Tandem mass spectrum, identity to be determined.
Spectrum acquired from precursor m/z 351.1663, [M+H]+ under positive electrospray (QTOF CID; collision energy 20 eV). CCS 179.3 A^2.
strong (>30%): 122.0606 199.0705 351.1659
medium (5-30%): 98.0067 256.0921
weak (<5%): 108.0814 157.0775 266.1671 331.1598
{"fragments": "256.0921 C11H15FN3OS+, 199.0705 C9H12FN2S+, 122.0606 C7H8NO+", "formula": "C17H23FN4OS", "groups": "amide; tertiary amine; pyrrolidine; thiazole", "smiles": "Cc1ccc(C(=O)N(C)CC2CC(F)CN2Cc2nccs2)n1C"}
